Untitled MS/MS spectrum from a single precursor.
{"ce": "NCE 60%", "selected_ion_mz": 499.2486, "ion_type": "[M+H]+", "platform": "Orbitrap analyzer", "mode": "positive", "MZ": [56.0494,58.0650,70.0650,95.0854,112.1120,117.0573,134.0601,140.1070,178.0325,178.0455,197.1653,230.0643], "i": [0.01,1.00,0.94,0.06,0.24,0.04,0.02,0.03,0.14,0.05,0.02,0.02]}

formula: C25H34N6O3S
smiles: C(NC(=O)C(C)NC)(C(=O)N1CCCC1C(=O)Nc1snnc1-c1ccccc1)C1CCCCC1
